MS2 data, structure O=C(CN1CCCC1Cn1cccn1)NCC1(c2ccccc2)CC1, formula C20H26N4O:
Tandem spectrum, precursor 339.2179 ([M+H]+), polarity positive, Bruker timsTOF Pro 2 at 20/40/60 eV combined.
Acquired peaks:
{"peak_list": [[339.219,100],[96.082,71],[271.181,53],[164.119,31],[103.055,14],[131.086,14],[91.056,12],[141.103,8],[112.077,4],[116.063,3],[84.082,3],[129.070,3]]}
